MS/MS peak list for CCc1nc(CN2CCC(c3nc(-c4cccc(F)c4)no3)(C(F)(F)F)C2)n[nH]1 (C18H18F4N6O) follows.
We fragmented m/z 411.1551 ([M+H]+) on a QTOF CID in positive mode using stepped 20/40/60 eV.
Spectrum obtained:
89.0198 : 4 <C4H3F2+>; 95.0293 : 5 <C6H4F+>; 109.0262 : 5 <C4H4F3+>; 110.0716 : 26 <C5H8N3+>; 118.0466 : 3 <C5H6F2N+>; 137.0213 : 12; 138.0532 : 4 <C5H7F3N+>; 146.0419 : 9; 149.0517 : 49; 166.0482 : 7; 227.1106 : 4 <C10H13F2N4+>; 275.1120 : 26; 314.0913 : 27 <C14H12F4N3O+>; 411.1559 : 100 <C18H19F4N6O+>
